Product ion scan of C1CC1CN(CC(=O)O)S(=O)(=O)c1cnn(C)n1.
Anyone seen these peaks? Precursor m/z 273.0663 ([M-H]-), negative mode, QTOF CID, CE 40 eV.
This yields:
63.964:3 <O2S->
64.971:5 <HO2S->
82.042:100 <C3H4N3->
128.072:5 <C6H10NO2->
134.028:72 <C4H8NO2S->
146.003:56 <C3H4N3O2S->
215.061:7 <C7H11N4O2S->
